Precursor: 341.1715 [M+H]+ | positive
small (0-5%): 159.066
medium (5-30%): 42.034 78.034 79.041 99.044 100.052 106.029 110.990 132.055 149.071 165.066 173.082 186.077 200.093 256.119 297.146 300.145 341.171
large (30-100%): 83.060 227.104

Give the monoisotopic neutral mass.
340.1648
Possible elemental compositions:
C17H20N6O2 (-1.6 ppm), C12H20F4N6O (+2.2 ppm), C14H29FN2O2S2 (-3.6 ppm), C11H25ClN6O4 (+4.8 ppm); 26 CHNOPSFCl formulas within 5 ppm
Write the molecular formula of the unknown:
C17H20N6O2
Peak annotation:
297.146 C15H17N6O+; 227.104 C11H11N6+; 186.077 C9H8N5+; 99.044 C5H7O2+; 83.060 C4H7N2+
Give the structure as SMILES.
Cc1nccn1-c1cc(N2CCC3(CC2)OCCO3)nc2ccnn12
Instrument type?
Orbitrap ID-X
Energy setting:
60% (normalized)
